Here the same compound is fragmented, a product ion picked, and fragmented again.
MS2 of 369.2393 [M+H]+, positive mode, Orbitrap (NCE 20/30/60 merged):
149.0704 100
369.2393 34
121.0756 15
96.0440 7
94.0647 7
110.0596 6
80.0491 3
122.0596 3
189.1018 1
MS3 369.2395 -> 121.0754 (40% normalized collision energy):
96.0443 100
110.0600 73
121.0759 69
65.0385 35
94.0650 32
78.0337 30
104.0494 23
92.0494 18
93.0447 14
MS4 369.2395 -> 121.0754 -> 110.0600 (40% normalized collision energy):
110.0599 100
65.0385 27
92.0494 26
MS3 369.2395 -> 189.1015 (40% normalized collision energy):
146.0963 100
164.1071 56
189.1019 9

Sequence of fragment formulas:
C20H29N6O+ -(C13H20N4O)-> C7H9N2+
C20H29N6O+ -(C9H16N4)-> C11H13N2O+
{"formula": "C20H28N6O", "smiles": "c1(C(C)C)nc(C)cc(N2CCN(C(=O)c3cccnc3N(C)C)CC2)n1", "name": "N,N-dimethyl-3-{4-[6-methyl-2-(propan-2-yl)pyrimidin-4-yl]piperazine-1-carbonyl}pyridin-2-amine"}
